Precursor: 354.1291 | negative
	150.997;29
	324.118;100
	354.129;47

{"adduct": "[M-H]-", "formula": "C19H21N3O2S", "fragments": "324.118 C18H18N3OS-; 150.997 C6H3N2OS-", "rdbe": "11", "smiles": "O=C(Nc1nc2c(s1)COCC2)N1Cc2ccccc2C2(CCC2)C1", "instrument": "Bruker timsTOF Pro 2", "collision_energy": "20 eV", "ccs": "193.9"}
